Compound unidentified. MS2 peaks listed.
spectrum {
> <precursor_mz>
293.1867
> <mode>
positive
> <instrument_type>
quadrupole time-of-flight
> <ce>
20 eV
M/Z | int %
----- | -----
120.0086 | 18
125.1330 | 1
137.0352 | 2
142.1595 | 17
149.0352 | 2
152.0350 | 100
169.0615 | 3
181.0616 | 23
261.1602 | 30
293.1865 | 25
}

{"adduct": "[M+H]+", "neutral_mass": "292.1787", "precursor_ion": "C16H25N2O3+", "fragments": "261.1602 C15H21N2O2+, 181.0616 C8H9N2O3+, 152.0350 C7H6NO3+", "neutral_losses": "CH4O (methanol) to 261.1602", "formula": "C16H24N2O3", "rdbe": "6", "groups": "ester, amide, methoxy", "smiles": "C1(C(C)C)C(C(C)C)CN1C(=O)c1c[nH]c(C(=O)OC)c1", "name": "methyl 4-[2,3-bis(propan-2-yl)azetidine-1-carbonyl]-1H-pyrrole-2-carboxylate"}
